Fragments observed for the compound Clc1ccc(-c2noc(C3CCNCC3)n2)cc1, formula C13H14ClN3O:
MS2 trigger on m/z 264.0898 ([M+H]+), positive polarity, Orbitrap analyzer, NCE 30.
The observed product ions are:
55.054=34 "C4H7+",56.049=134 "C3H6N+",68.049=41 "C4H6N+",69.033=29,84.080=909 "C5H10N+",94.065=104,112.075=999,264.090=93 "C13H15ClN3O+"
